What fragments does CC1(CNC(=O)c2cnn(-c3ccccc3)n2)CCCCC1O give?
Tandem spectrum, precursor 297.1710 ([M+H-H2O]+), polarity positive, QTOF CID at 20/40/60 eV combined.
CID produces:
172.0514  1000 <C9H6N3O+>
297.1735  371 <C17H21N4O+>
109.1008  362 <C8H13+>
189.0782  245 <C9H9N4O+>
201.0766  219 <C10H9N4O+>
77.0384  121 <C6H5+>
145.0409  76
